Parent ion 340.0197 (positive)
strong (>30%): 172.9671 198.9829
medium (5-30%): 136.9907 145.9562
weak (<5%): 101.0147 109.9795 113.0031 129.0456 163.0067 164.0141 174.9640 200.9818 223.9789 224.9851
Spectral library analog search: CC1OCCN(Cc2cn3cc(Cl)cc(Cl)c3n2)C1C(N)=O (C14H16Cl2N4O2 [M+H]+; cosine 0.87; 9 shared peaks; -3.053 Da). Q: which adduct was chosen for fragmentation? [M+H]+. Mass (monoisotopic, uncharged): 339.0112. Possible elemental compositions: C13H11Cl2N5S (+3.5 ppm), C8H17Cl2FN3O2PS (-4.7 ppm), C12H15Cl2NO4S (+7.5 ppm); 113 CHNOPSFCl formulas within 10 ppm. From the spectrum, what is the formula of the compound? C13H11Cl2N5S. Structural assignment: c1c(CSc2nc(C)cc(N)n2)nc2c(Cl)cc(Cl)cn12. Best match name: 2-[({6,8-dichloroimidazo[1,2-a]pyridin-2-yl}methyl)sulfanyl]-6-methylpyrimidin-4-amine. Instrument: Bruker timsTOF Pro 2. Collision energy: 60 eV. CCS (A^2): 171.7.
